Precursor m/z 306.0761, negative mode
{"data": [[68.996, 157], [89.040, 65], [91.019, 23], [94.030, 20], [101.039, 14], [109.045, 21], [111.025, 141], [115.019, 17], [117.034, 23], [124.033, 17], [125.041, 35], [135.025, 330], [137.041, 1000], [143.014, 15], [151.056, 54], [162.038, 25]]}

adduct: [M-H]-
candidate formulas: C12H14N5O3P (-0.2 ppm), C13H13F4NO3 (+0.7 ppm), C10H14FN3O7 (+5.9 ppm), C12H19FNO3PS (+8.6 ppm), C8H20ClFN3O4P (-9.8 ppm); 54 CHNOPSFCl formulas within 10 ppm
formula: C13H13F4NO3
precursor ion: C13H12F4NO3-
fragments: 137.041 C8H6FO-; 135.025 C8H4FO-; 111.025 C6H4FO-; 89.040 C7H5-; 68.996 CF3-
groups: amide; alcohol; benzene ring; trifluoromethyl; aryl fluoride
smiles: FC(F)(F)C(C)(O)CNC(=O)C1Cc2cc(F)ccc2O1
instrument: Bruker timsTOF Pro 2
collision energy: 60 eV
ccs: 163.1
